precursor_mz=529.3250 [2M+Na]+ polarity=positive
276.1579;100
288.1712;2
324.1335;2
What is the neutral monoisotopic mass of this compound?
253.1678
Formula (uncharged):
C14H23NO3
Can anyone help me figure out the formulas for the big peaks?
276.1579 C14H23NNaO3+
MS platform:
Bruker timsTOF Pro 2
Energy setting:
60 eV
CCS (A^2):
233.8
